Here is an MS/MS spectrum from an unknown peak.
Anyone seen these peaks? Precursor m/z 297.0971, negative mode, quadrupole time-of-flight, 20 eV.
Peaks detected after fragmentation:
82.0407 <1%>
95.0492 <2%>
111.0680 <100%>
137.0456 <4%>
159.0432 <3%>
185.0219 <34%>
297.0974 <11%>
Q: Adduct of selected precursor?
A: [M-H]-
Q: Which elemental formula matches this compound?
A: C13H13F3N4O
Q: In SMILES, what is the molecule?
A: Cc1nc(CNC(=O)Cc2cccc(C(F)(F)F)c2)n[nH]1
